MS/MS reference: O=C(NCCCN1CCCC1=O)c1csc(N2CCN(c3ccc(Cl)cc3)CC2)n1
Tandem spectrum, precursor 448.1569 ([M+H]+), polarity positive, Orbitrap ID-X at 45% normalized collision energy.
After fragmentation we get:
strong (>30%): 98.0599 126.0912 324.0567
medium (5-30%): 125.1072 278.0514
weak (<5%): 70.0650 306.0462 363.1034
